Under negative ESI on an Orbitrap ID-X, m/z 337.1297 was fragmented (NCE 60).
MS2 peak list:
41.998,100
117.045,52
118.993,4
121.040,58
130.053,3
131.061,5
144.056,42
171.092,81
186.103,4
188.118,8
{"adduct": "[M-H]-", "neutral_mass": "338.1379", "formula": "C18H18N4O3", "rdbe": "12", "smiles": "CC(C)C(NC(=O)c1ccc(C(=O)O)cn1)c1nc2ccccc2[nH]1"}
